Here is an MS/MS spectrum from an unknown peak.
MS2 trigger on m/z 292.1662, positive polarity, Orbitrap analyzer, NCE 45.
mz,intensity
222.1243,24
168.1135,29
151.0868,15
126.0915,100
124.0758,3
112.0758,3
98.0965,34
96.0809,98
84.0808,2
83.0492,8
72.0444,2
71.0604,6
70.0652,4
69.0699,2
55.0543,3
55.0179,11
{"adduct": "[M+H]+", "formula": "C15H21N3O3", "smiles": "C1CC2COC(c3noc(C4CC45CCOC5)n3)CN2C1"}
